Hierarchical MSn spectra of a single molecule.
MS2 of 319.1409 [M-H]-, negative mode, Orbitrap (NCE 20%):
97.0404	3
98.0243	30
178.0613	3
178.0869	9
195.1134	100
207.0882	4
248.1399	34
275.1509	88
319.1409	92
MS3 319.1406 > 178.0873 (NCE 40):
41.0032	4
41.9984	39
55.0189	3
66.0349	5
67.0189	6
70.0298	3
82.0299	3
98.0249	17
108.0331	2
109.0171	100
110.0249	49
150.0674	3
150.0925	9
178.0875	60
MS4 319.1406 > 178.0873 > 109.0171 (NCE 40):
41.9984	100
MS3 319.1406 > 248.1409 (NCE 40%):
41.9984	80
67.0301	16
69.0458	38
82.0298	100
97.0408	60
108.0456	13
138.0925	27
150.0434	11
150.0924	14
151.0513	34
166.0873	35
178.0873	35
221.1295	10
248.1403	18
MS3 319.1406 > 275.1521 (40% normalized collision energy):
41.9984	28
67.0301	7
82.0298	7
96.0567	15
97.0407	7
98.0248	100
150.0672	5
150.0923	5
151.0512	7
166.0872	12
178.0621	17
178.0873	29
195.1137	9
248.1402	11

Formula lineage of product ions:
C15H19N4O4- -(C5H7N3O2)-> C10H12NO2- -(C5H9)-> C5H3NO2-
C15H19N4O4- -(CO2)-> C14H19N4O2-
formula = C15H20N4O4
smiles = O=C(O)Cn1cc(NC(=O)C2CC(=O)N(C3CCCC3)C2)cn1
